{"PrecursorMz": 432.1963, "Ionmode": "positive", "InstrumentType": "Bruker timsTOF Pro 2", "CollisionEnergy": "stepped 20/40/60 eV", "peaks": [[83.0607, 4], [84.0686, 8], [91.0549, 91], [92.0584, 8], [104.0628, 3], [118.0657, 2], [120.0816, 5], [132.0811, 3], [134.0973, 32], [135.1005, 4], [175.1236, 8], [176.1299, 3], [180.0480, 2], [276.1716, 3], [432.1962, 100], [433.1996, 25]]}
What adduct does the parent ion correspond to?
[M+H]+
How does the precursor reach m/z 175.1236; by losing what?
C11H15NO4S
Notable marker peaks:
91.0549 = benzyl/tropylium
Formula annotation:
C22H29N3O4S
Q: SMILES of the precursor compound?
COc1ccc(CCNC(C)=O)cc1S(=O)(=O)N1CCN(Cc2ccccc2)CC1
